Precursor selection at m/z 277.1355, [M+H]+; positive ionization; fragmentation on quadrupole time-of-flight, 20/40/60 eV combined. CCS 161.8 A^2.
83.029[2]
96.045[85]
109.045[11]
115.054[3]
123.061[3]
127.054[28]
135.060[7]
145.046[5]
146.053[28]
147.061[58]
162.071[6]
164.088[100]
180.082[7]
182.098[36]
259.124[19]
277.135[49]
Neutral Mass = 276.1274
Formula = C15H17FN2O2
Fragments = 182.098 C10H13FNO+, 164.088 C10H11FN+, 147.061 C10H8F+, 127.054 C10H7+, 96.045 C5H6NO+
Smiles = Fc1ccc(C2CC(O)CN2Cc2cnoc2C)cc1
